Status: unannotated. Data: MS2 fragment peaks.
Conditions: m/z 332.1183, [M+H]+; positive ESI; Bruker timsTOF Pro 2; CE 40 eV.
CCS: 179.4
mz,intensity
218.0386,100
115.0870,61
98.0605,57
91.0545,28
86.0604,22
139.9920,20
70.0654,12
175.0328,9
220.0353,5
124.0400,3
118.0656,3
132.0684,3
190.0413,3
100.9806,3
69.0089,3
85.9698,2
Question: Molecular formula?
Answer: C15H17N5O2S
Question: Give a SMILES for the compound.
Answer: c1cccc(Cc2nnc(NC(=O)N3CCC(C(N)=O)C3)s2)c1
